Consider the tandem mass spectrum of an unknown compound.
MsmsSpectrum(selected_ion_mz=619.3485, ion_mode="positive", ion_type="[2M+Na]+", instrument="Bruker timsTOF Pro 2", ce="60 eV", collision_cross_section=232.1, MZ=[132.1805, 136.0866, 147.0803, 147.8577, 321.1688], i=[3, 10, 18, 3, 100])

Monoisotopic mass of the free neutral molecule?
298.1794
Precursor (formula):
C34H44N8NaO2+
Exercise: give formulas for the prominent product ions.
321.1688 C17H22N4NaO+, 147.0803 C10H11O+, 136.0866 C7H10N3+
Composition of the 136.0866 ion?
C7H10N3+
Empirical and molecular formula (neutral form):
C17H22N4O
Total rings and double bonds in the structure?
9
Functional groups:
amide; benzene ring; pyrazole
Best-matching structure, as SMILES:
CCc1ccc(CCNC(=O)c2cnn3c2NCCC3)cc1
